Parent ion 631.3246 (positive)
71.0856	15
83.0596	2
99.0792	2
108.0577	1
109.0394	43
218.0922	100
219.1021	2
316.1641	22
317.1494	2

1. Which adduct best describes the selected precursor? [2M+H]+
2. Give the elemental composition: C17H21N3O3
3. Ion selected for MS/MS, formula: C34H43N6O6+
4. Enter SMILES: C(C)C(CC)C(=O)Oc1ccc(NC(=O)c2cnn(C)c2)cc1
5. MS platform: Bruker timsTOF Pro 2
6. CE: 60 eV
7. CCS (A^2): 259.2
